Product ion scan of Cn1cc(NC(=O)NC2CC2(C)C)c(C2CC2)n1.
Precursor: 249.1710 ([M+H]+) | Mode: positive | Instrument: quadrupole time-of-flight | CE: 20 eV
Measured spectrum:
BIG PEAKS, > 30 %:
164.082 [C8H10N3O+] 249.172 [C13H21N4O+]
MID-SIZE PEAKS, 5–30 %:
86.098 [C5H12N+] 136.051 [C6H6N3O+]
SMALL PEAKS, ≤ 5 %:
138.103 [C7H12N3+]
